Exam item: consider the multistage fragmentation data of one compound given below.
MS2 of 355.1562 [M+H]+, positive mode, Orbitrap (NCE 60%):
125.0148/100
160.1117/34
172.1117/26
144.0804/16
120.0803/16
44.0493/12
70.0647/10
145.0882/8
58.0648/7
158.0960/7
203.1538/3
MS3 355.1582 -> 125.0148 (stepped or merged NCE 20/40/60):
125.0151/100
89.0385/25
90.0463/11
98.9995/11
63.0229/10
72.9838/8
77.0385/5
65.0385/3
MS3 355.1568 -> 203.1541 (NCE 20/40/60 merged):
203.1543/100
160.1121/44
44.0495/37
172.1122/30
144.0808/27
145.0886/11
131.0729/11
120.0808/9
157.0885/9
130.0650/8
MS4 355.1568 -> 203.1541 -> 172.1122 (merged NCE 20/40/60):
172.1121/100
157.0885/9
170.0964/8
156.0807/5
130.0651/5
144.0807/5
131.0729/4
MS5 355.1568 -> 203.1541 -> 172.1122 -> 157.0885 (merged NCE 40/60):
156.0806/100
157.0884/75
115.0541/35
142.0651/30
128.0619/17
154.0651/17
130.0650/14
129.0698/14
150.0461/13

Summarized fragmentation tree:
C21H24ClN2O+ -(C14H18N2O)-> C7H6Cl+
C21H24ClN2O+ -(C8H5ClO)-> C13H19N2+ -(CH5N)-> C12H14N+ -(CH3)-> C11H11N+
FORMULA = C21H23ClN2O
NAME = 5-[(4-chlorophenyl)acetyl]-2,8-dimethyl-2,3,4,4a,5,9b-hexahydro-1H-pyrido[4,3-b]indole
SMILES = Cc1ccc2c(c1)C1CN(C)CCC1N2C(=O)Cc1ccc(Cl)cc1
